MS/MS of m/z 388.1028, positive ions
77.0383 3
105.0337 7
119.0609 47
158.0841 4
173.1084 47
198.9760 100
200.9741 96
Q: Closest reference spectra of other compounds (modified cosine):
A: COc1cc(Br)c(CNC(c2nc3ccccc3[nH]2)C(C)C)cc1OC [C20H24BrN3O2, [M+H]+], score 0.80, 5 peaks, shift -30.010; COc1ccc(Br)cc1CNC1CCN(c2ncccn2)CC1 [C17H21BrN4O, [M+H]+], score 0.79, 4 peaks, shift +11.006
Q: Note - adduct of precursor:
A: [M+H]+
Q: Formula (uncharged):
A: C19H22BrN3O
Q: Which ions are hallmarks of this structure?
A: 77.0383 = phenyl
Q: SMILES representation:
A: COc1ccc(CNC(c2nc3ccccc3[nH]2)C(C)C)cc1Br
Q: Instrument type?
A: Bruker timsTOF Pro 2
Q: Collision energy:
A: 40 eV
Q: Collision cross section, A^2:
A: 176.8
